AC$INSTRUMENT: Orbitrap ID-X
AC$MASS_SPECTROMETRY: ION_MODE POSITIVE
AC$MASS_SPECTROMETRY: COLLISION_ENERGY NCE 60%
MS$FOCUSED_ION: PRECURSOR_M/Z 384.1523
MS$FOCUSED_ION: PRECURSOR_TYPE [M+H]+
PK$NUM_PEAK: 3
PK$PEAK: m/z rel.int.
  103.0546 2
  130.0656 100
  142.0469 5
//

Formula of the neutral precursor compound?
C21H19F2N3O2
Elemental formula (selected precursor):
C21H20F2N3O2+
Structure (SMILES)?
c1ccc2[nH]c(CN(C)C(=O)C3CC(=O)N(c4c(F)cccc4F)C3)cc2c1
Compound:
1-(2,6-difluorophenyl)-N-[(1H-indol-2-yl)methyl]-N-methyl-5-oxopyrrolidine-3-carboxamide
